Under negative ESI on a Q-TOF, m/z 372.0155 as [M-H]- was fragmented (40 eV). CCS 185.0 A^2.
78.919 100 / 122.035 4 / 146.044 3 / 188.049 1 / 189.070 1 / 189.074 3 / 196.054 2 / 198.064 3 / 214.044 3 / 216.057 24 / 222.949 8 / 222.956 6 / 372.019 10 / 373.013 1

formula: C17H13BrFN3O
smiles: Cc1cc(NC(=O)c2cccc(Br)c2)nn1-c1cccc(F)c1
name: 3-bromo-N-[1-(3-fluorophenyl)-5-methyl-1H-pyrazol-3-yl]benzamide
